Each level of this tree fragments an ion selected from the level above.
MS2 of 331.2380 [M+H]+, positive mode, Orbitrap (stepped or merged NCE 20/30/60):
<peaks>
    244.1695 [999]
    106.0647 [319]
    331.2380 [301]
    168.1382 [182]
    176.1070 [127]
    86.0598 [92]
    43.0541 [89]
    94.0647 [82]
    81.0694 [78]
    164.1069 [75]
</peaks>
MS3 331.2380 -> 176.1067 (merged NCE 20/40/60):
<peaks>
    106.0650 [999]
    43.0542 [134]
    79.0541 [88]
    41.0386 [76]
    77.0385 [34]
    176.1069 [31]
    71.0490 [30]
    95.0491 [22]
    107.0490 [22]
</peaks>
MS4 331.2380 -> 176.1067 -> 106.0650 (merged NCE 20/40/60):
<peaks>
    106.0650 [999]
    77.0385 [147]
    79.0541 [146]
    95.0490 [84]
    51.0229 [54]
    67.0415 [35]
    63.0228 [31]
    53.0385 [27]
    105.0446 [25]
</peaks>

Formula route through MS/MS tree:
C20H31N2O2+ -(C9H17NO)-> C11H14NO+ -(C4H6O)-> C7H8N+
Deduce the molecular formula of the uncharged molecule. C20H30N2O2. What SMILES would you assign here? CC(C)NC(=O)C1(c2ccc(NC(=O)C(C)C)cc2)CCCCC1.
